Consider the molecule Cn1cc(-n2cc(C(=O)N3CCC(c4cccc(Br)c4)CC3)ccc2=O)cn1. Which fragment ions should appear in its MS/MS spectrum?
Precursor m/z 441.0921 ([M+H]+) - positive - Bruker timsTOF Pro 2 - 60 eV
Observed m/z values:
105.045|40 (C6H5N2+)
108.057|36
129.071|49 (C10H9+)
133.041|31 (C7H5N2O+)
146.070|47 (C8H8N3+)
147.056|34 (C8H7N2O+)
150.067|53
161.036|38 (C8H5N2O2+)
168.966|31 (C7H6Br+)
174.068|100 (C9H8N3O+)
202.062|68 (C10H8N3O2+)
204.078|67 (C10H10N3O2+)
